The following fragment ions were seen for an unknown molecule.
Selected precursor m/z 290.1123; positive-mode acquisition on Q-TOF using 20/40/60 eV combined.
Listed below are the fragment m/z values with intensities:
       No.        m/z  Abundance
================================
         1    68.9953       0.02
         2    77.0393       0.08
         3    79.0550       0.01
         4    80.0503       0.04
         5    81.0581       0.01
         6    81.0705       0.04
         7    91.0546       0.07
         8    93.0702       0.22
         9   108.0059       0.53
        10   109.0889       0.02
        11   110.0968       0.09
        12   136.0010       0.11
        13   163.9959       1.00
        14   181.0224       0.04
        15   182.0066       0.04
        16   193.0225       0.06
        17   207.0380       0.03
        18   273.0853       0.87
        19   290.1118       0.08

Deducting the [M+H]+ adduct from the precursor gives 290.1123 - 1.0073 = 289.1050 Da.
How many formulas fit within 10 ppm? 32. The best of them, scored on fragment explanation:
C8H20ClN3O6 +3.3 ppm, 43%
C12H14F3N3O2 +4.2 ppm, 93%
C10H11N9O2 +5.0 ppm, 42%
Since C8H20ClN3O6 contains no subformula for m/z 207.0380, and C12H14F3N3O2 yields C7H6F3N2O2+, the latter is preferred.
The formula C12H14F3N3O2 best accounts for the observed fragments, at +4.2 ppm and RDBE 6.
Sub-formulas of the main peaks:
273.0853 C12H12F3N2O2+, loss of ammonia (H3N)
193.0225 C6H4F3N2O2+, loss of C6H11N
181.0224 C5H4F3N2O2+, loss of C7H11N
163.9959 C5HF3NO2+, loss of C7H14N2
136.0010 C4HF3NO+, loss of C8H14N2O
110.0968 C7H12N+, loss of C5H3F3N2O2
108.0059 C3HF3N+, loss of C9H14N2O2
93.0702 C7H9+, loss of C5H6F3N3O2
91.0546 C7H7+, loss of C5H8F3N3O2
Q: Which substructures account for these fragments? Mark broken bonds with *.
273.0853 *C1CN(C(=O)c2coc(C(F)(F)F)n2)CC12CCC2
181.0224 *N(*)C(=O)c1coc(C(F)(F)F)n1
163.9959 *C(=O)c1coc(C(F)(F)F)n1
136.0010 *c1coc(C(F)(F)F)n1
The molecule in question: 6-[2-(trifluoromethyl)-1,3-oxazole-4-carbonyl]-6-azaspiro[3.4]octan-8-amine (C12H14F3N3O2), SMILES NC1CN(C(=O)c2coc(C(F)(F)F)n2)CC12CCC2.
